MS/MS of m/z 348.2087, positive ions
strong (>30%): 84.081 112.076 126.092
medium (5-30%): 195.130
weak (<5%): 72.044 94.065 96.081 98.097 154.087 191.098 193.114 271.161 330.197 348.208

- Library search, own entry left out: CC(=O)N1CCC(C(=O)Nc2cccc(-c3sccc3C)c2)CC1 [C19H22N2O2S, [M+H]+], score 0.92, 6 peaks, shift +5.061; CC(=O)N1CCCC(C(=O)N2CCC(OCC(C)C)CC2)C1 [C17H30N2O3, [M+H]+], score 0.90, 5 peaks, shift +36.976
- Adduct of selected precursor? [M+H]+
- Calculate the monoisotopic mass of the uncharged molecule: 347.2009
- Formula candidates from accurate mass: C19H26FN3O2 (+1.5 ppm), C13H28F3N3O4 (-5.1 ppm), C17H34NO2PS (-9.7 ppm); 28 CHNOPSFCl formulas within 10 ppm
- Anyone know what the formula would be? C19H26FN3O2
- Identify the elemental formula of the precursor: C19H27FN3O2+
- Key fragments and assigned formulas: 126.092 C7H12NO+; 112.076 C6H10NO+; 84.081 C5H10N+
- What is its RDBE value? 8
- Anyone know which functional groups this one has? amide, aniline nitrogen, benzene ring, piperidine, aryl fluoride
- Can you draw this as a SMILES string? CC(=O)N1CCC(C(=O)Nc2cc(F)ccc2N2CCCCC2)CC1
- Instrument: Bruker timsTOF Pro 2
- Which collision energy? 40 eV
- CCS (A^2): 177.5
